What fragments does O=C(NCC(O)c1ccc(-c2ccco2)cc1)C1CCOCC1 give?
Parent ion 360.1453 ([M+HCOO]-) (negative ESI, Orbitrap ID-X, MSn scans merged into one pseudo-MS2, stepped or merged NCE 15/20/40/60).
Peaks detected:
> 30 %:
44.998, 314.140, 170.082
5–30 %:
173.061, 143.050, 41.998
≤ 5 %:
112.077, 171.045, 84.009, 360.146, 140.072, 200.072, 128.072, 122.061
